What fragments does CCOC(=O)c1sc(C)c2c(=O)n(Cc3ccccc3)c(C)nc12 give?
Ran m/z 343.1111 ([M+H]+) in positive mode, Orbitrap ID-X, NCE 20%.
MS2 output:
91.0534  12 | 297.0694  15 | 315.0793  100 | 343.1104  38
